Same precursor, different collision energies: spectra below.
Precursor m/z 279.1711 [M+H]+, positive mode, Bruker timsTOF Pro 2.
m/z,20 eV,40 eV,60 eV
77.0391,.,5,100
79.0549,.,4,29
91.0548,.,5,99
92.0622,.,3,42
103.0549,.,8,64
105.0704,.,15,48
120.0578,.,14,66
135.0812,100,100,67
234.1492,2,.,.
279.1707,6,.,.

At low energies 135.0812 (C9H11O+) dominates the spectrum; 77.0391 (C6H5+) does so at high energies.
{"fragments": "135.0812 C9H11O+; 120.0578 C8H8O+; 105.0704 C8H9+; 103.0549 C8H7+; 92.0622 C7H8+; 91.0548 C7H7+; 79.0549 C6H7+; 77.0391 C6H5+", "formula": "C15H22N2O3", "smiles": "COc1cc(CN2CCOC(C)C2C(N)=O)ccc1C"}
